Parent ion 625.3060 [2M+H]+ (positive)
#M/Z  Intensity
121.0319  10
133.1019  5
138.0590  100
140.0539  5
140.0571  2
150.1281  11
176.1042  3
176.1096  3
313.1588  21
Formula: C15H24N2O3S
Fragments: 150.1281 C10H16N+; 138.0590 C4H12NO2S+; 133.1019 C10H13+; 121.0319 C4H9O2S+
Groups: sulfone, urea, benzene ring
Name: 1-[2-(3,5-dimethylphenyl)ethyl]-3-(3-methanesulfonylpropyl)urea
Smiles: Cc1cc(C)cc(CCNC(=O)NCCCS(C)(=O)=O)c1
Instrument: Bruker timsTOF Pro 2
Collision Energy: 40 eV
Ccs: 244.7
